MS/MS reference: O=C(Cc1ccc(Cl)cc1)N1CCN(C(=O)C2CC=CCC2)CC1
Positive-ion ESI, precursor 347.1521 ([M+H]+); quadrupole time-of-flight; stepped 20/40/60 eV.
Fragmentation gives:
mz:77.039, relInt:4, annotation:C6H5+
mz:79.054, relInt:21, annotation:C6H7+
mz:81.070, relInt:79, annotation:C6H9+
mz:87.092, relInt:53, annotation:C4H11N2+
mz:109.065, relInt:6, annotation:C7H9O+
mz:125.016, relInt:54, annotation:C7H6Cl+
mz:195.149, relInt:6, annotation:C11H19N2O+
mz:196.053, relInt:4, annotation:C10H11ClNO+
mz:239.095, relInt:100, annotation:C12H16ClN2O+
mz:347.153, relInt:47, annotation:C19H24ClN2O2+
Ion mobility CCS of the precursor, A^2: 181.1
